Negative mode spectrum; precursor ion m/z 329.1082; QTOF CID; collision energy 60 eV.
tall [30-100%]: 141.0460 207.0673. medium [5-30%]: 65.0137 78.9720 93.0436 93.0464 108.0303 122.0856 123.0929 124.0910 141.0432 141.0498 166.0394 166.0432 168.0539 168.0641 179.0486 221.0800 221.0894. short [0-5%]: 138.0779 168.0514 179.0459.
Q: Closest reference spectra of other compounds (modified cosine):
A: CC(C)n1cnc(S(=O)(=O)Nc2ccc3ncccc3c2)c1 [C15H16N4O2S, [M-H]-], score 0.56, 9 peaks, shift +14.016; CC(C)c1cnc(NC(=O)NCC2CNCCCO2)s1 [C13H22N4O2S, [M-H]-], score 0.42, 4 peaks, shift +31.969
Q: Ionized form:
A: [M-H]-
Q: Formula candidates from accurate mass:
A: C16H18N4O2S (+1.3 ppm), C11H19ClN8S (+3.9 ppm), C12H18N4O7 (-6.3 ppm), C12H14N10S (+9.4 ppm); 67 CHNOPSFCl formulas within 10 ppm
Q: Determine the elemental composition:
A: C16H18N4O2S
Q: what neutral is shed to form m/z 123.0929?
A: C9H6N2O2S
Q: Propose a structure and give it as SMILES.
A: CCC(C)n1cnc(S(=O)(=O)Nc2ccc3ncccc3c2)c1
